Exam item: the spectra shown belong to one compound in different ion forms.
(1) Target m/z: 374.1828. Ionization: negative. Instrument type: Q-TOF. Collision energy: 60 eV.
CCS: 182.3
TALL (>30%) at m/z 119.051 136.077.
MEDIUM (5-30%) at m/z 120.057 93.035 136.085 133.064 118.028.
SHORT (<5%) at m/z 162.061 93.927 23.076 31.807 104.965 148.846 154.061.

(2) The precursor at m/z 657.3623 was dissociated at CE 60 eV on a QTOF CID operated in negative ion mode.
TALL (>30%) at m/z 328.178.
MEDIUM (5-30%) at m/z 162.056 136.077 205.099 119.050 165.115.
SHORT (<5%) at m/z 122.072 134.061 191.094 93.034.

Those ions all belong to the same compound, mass 329.1846 from 374.1828 as [M+HCOO]-; 329.1848 from 657.3623 as [2M-H]-.
- Formula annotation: C17H23N5O2
- Major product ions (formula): from the [2M-H]- precursor, 328.178 C17H22N5O2-, 205.099 C11H13N2O2-, 162.056 C9H8NO2-, 136.077 C8H10NO-, 119.050 C8H7O-
- What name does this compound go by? 1-[(1S)-1-(3-hydroxyphenyl)ethyl]-3-(1-{5H,6H,7H,8H-[1,2,4]triazolo[4,3-a]pyridin-3-yl}ethyl)urea
- SMILES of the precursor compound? CC(NC(=O)NC(C)c1nnc2n1CCCC2)c1cccc(O)c1
